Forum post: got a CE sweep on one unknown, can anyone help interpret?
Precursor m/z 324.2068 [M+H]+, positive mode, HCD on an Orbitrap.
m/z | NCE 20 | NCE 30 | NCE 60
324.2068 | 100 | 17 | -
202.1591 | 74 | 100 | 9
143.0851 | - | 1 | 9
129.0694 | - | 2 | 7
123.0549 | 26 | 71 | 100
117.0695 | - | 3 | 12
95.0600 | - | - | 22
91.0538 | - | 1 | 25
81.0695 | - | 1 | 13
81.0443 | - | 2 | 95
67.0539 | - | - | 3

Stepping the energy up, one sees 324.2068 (C20H26N3O+) lose its lead to 123.0549 (C6H7N2O+).
Which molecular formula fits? C20H25N3O. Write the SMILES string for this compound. C1(Cc2ccccc2)CC2CCC(C1)N2C(=O)CCc1ncc[nH]1.
